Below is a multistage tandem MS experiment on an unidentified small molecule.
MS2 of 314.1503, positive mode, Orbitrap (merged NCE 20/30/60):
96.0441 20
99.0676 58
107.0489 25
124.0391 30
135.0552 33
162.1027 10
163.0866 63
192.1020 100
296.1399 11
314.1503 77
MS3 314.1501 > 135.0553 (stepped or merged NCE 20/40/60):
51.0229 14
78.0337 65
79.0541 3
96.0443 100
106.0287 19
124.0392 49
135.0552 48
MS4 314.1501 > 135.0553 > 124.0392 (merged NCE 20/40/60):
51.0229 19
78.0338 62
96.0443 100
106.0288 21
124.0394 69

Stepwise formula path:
C17H20N3O3+ -(C10H13NO2)-> C7H7N2O+
adduct	[M+H]+
formula	C17H19N3O3
smiles	O=C(COc1ccccc1)NCCCNC(=O)c1ccccn1
